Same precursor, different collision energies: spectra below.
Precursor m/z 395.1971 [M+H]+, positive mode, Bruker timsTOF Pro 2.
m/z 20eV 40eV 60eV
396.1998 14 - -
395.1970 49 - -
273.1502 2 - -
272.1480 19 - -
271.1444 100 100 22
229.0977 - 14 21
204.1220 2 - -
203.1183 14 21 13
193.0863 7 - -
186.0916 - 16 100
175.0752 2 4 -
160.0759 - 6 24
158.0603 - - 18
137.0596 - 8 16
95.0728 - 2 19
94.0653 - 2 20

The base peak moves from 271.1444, C16H19N2O2+, at the lowest energy to 186.0916, C12H12NO+, at the highest.
fragments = 271.1444 C16H19N2O2+, 229.0977 C13H13N2O2+, 203.1183 C12H15N2O+, 186.0916 C12H12NO+, 160.0759 C10H10NO+, 158.0603 C10H8NO+, 137.0596 C8H9O2+, 95.0728 C6H9N+
formula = C23H26N2O4
smiles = C1CC(c2nc3ccccc3o2)CCN1C(=O)CCCOc1ccc(OC)cc1
